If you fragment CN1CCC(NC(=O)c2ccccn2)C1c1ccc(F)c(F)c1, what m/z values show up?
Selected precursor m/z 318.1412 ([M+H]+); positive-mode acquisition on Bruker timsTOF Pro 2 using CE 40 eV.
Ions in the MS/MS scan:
#M/Z, abundance %, Ion
78.0343, 42, C5H4N+
106.0290, 18, C6H4NO+
119.0607, 4, C7H7N2+
127.0361, 10, C7H5F2+
133.0452, 8, C9H6F+
145.0447, 3, C10H6F+
148.0631, 4, C8H8N2O+
153.0514, 25, C9H7F2+
154.0499, 4, 
165.0514, 8, C10H7F2+
167.0667, 5, C10H9F2+
181.0697, 8, C10H9F2N+
182.0776, 5, C10H10F2N+
194.0776, 15, C11H10F2N+
196.0936, 100, C11H12F2N+
257.0891, 7, C15H11F2N2+
Collision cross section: 175.0
